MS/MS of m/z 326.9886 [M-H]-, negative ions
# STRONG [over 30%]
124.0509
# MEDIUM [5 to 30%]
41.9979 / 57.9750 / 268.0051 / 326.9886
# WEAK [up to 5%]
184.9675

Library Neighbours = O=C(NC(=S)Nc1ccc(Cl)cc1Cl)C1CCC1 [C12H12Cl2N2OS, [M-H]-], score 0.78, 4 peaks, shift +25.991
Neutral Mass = 327.9952
Candidate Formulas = C14H3F2N4O2P (-0.9 ppm), C12H10Cl2N4OS (+1.9 ppm), C8ClF3N10 (+3.3 ppm), C12H9ClF4O2S (+3.3 ppm), C8H9ClF4O7 (-4.3 ppm); 54 CHNOPSFCl formulas within 5 ppm
Formula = C12H10Cl2N4OS
Precursor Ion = C12H9Cl2N4OS-
Fragments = 41.9979 CNO-
Diagnostic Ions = 41.9979 = cyanate
Smiles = Cn1nccc1C(=O)NC(=S)Nc1cc(Cl)cc(Cl)c1
Instrument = Orbitrap ID-X
Collision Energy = NCE 15%
